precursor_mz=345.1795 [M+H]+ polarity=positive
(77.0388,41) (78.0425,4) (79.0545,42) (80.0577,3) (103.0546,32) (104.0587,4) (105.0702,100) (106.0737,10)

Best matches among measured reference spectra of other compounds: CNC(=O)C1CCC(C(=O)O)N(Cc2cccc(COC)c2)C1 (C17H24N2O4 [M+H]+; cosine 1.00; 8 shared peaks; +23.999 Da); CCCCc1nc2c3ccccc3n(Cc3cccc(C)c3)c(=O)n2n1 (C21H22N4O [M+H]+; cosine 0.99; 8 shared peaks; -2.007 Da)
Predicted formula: C17H23F3N2O2
Main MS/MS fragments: 105.0702 C8H9+; 103.0546 C8H7+; 79.0545 C6H7+; 77.0388 C6H5+
Annotated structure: C1(NC(C)=O)CCC(C(F)(F)F)N(Cc2cccc(COC)c2)C1
Which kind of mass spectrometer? Bruker timsTOF Pro 2
Which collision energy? 60 eV
Collision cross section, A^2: 173.4
